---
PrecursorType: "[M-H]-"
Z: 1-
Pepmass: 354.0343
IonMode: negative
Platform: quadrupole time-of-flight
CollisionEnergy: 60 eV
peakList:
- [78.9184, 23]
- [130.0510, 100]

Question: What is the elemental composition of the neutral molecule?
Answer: C15H18BrNO4
Question: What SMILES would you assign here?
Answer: Cc1cc(CCC(=O)N2CCOC(C(=O)O)C2)ccc1Br
